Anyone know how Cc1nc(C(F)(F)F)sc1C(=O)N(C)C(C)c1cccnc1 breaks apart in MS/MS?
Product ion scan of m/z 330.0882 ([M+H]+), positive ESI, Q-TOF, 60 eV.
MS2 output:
106.066 999
193.989 385
207.021 221
80.050 191
165.994 163
121.077 152
79.043 97
78.035 83
93.058 74
77.039 69
148.004 61
70.996 52
108.081 45
79.055 32
104.050 30
